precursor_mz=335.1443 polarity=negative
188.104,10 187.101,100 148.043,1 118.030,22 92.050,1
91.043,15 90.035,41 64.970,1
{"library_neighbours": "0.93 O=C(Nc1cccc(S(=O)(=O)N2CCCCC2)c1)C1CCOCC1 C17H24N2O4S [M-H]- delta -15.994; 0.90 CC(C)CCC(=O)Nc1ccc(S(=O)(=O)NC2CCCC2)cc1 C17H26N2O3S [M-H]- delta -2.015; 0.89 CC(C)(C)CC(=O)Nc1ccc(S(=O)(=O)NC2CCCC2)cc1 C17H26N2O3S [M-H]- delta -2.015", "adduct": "[M-H]-", "formula": "C17H24N2O3S", "fragments": "187.101 C12H13NO-, 118.030 C7H4NO-, 90.035 C6H4N-", "smiles": "O=C(Nc1cccc(S(=O)(=O)N2CCCCC2)c1)C1CCCC1", "instrument": "Bruker timsTOF Pro 2", "collision_energy": "60 eV", "ccs": "183.9"}
